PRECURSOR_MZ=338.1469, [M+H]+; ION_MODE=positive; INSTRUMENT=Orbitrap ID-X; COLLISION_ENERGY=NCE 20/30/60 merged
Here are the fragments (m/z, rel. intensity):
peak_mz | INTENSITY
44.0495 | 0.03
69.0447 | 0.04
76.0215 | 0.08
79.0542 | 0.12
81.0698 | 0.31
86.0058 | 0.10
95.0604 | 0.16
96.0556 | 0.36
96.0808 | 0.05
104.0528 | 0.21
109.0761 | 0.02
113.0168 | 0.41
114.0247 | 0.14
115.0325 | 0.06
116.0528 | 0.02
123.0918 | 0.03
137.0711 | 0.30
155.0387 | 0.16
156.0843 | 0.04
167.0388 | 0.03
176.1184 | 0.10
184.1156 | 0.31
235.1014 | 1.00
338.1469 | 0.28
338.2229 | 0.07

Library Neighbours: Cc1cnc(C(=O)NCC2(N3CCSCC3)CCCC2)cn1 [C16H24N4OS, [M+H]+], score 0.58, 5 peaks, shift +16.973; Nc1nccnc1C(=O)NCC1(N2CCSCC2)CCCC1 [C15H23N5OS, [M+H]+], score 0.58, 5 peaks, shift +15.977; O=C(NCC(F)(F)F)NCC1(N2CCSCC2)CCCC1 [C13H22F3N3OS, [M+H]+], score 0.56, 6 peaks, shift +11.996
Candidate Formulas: C15H23N5S2 (+0.4 ppm), C11H20FN5O6 (-0.4 ppm), C12H16FN9O2 (-4.4 ppm); 22 CHNOPSFCl formulas within 5 ppm
Formula: C15H23N5S2
Fragments: 235.1014 C11H15N4S+, 184.1156 C10H18NS+, 81.0698 C6H9+
Groups: tertiary amine; thioether; imidazole
Smiles: Cc1cn2nc(NCC3(N4CCSCC4)CCCC3)sc2n1
